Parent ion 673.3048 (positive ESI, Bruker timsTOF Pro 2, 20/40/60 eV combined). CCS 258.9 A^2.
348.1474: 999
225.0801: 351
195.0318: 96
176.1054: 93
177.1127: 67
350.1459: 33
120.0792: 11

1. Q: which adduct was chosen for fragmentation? [2M+Na]+
2. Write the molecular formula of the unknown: C14H23N5O2S
3. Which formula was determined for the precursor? C28H46N10NaO4S2+
4. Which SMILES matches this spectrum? CC(C(=O)NC1CCCCC1)S(=O)Cc1nnnn1C1CC1
